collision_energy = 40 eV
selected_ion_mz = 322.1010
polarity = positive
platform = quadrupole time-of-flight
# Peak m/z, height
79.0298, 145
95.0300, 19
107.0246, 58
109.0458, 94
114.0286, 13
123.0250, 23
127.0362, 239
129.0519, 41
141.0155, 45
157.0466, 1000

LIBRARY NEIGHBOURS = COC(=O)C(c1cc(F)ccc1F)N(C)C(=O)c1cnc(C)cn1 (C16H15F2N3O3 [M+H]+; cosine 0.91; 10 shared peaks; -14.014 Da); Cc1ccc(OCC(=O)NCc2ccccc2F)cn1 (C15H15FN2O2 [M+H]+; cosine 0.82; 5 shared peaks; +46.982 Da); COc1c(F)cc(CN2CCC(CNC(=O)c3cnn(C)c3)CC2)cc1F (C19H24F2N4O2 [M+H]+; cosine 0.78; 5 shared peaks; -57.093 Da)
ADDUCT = [M+H]+
FORMULA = C15H13F2N3O3
RDBE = 10
NAME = methyl 2-(2,5-difluorophenyl)-2-[N-methyl-1-(pyrazin-2-yl)formamido]acetate
SMILES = COC(=O)C(c1cc(F)ccc1F)N(C)C(=O)c1cnccn1
